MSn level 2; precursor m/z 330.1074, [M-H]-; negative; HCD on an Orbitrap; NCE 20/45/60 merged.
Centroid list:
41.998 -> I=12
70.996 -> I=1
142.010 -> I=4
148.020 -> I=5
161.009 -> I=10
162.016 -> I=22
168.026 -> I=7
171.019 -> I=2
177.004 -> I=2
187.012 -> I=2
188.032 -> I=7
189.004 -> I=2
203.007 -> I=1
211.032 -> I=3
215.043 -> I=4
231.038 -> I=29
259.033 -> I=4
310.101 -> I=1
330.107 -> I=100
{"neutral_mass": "331.1144", "formula": "C14H16F3N3O3", "smiles": "CC(NC(=O)c1c[nH]c(=O)c(C(F)(F)F)c1)C(=O)N1CCCC1"}
